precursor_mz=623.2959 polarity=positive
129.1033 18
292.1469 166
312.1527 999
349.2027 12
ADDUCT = [2M+H]+
FORMULA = C15H19F2N3O2
PRECURSOR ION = C30H39F4N6O4+
GROUPS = lactam; urea; benzene ring; piperazine
SMILES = CC1CN(C(=O)NCc2ccc(C(F)F)cc2)CC(=O)N1C
INSTRUMENT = Bruker timsTOF Pro 2
COLLISION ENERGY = 20 eV
CCS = 230.8
